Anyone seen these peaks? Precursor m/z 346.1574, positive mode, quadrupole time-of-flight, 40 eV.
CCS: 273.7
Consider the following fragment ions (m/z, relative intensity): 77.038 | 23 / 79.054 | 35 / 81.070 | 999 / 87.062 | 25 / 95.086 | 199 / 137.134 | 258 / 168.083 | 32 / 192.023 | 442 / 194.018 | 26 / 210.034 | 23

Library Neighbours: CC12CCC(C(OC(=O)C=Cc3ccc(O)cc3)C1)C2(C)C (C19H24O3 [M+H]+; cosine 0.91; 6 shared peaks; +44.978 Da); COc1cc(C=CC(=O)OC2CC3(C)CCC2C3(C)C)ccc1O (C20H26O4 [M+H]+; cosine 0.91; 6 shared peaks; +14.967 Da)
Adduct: [M+H]+
Formula: C18H23N3O2S
Precursor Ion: C18H24N3O2S+
Fragments: 192.023 C8H6N3OS+, 137.134 C10H17+, 95.086 C7H11+, 81.070 C6H9+, 79.054 C6H7+
Rdbe: 9
Smiles: C(=O)(OC1CC2CCC1(C)C2(C)C)c1csc(-c2cnn(C)c2)n1
Name: 1,7,7-trimethylbicyclo[2.2.1]heptan-2-yl 2-(1-methyl-1H-pyrazol-4-yl)-1,3-thiazole-4-carboxylate
